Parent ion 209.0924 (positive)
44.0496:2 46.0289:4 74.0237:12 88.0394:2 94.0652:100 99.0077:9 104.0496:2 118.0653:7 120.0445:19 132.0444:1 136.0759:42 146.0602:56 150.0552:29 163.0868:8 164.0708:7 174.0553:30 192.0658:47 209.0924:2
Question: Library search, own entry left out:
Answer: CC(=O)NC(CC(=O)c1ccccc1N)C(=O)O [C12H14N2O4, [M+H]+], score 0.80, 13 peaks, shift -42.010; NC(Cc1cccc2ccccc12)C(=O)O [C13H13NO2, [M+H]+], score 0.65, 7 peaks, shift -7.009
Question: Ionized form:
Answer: [M+H]+
Question: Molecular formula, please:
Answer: C10H12N2O3
Question: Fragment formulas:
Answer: 192.0658 C10H10NO3+, 174.0553 C10H8NO2+, 146.0602 C9H8NO+, 136.0759 C8H10NO+, 94.0652 C6H8N+
Question: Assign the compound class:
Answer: Carbonyl compounds
Question: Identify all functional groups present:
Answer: carboxylic acid; ketone; primary amine; aniline nitrogen; benzene ring
Question: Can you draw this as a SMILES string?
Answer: Nc1ccccc1C(=O)CC(N)C(=O)O
Question: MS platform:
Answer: Orbitrap ID-X
Question: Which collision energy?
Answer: NCE 20
